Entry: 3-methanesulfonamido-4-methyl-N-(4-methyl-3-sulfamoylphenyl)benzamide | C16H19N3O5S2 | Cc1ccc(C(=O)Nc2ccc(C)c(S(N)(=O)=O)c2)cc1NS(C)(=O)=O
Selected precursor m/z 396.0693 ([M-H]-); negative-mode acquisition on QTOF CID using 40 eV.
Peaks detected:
|mz|I (%)|Annotation|
|:-:|:-:|:-:|
|63.9629|8|O2S-|
|78.9863|37|CH3O2S-|
|79.9819|18|H2NO2S-|
|147.0549|3|C8H7N2O-|
|183.0251|8||
|211.0183|53|C8H7N2O3S-|
|235.0859|2|C15H11N2O-|
|237.1043|11|C15H13N2O-|
|238.1098|6||
|252.1144|6||
|253.0974|7||
|254.1297|5||
|316.0772|73|C15H14N3O3S-|
|318.0929|100|C15H16N3O3S-|
|332.1078|4||
|396.0703|22|C16H18N3O5S2-|
